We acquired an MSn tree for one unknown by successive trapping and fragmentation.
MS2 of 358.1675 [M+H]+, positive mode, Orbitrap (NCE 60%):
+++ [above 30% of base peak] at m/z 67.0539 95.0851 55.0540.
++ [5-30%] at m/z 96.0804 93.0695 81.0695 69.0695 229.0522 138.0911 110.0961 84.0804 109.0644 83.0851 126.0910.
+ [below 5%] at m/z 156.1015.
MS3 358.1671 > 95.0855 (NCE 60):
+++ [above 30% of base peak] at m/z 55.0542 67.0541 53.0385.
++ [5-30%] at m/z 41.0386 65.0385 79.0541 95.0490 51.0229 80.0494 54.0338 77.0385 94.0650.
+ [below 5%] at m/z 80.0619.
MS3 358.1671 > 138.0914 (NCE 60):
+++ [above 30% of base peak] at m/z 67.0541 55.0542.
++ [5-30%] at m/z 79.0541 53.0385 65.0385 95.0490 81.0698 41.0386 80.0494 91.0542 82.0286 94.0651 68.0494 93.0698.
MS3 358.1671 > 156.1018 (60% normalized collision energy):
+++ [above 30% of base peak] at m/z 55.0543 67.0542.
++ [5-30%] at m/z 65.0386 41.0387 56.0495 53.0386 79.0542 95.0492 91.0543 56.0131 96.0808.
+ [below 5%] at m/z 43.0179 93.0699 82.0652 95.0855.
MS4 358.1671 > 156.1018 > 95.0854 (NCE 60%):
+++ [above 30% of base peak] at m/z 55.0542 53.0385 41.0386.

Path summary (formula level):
C18H21FN5O2+ -(C11H10FN5O2)-> C7H11+
C18H21FN5O2+ -(C10H9FN4O)-> C8H12NO+
C18H21FN5O2+ -(C10H7FN4)-> C8H14NO2+ -(CH3NO2)-> C7H11+
- Predicted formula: C18H20FN5O2
- Which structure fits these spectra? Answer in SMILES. C1(CCO)CCN(C(=O)Nc2ccn(-c3cccc(F)c3C#N)n2)CC1
